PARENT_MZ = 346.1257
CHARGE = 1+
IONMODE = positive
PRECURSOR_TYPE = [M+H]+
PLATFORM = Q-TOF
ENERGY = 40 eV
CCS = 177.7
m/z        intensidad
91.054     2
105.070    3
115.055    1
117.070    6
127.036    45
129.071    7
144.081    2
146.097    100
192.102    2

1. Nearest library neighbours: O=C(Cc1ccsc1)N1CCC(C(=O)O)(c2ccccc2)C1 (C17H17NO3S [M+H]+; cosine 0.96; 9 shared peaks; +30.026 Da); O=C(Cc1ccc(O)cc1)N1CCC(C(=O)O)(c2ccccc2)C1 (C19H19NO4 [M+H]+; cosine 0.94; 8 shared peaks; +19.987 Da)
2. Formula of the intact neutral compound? C19H17F2NO3
3. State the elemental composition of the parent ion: C19H18F2NO3+
4. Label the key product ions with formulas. 127.036 C7H5F2+; 117.070 C9H9+; 105.070 C8H9+
5. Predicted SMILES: O=C(Cc1cc(F)ccc1F)N1CCC(C(=O)O)(c2ccccc2)C1
